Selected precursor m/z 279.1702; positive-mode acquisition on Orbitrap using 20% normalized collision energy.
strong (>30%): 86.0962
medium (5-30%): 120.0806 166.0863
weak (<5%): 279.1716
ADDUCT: [M+H]+
FORMULA: C15H22N2O3
PRECURSOR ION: C15H23N2O3+
FRAGMENTS: 166.0863 C9H12NO2+, 120.0806 C8H10N+, 86.0962 C5H12N+
DIAGNOSTIC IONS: 120.0806 = phenylalanine immonium; 86.0962 = leucine/isoleucine immonium
CLASS: Amino acids, peptides, and analogues
NAME: H-leu-phe-oh
SMILES: CC(C)CC(N)C(=O)NC(Cc1ccccc1)C(=O)O
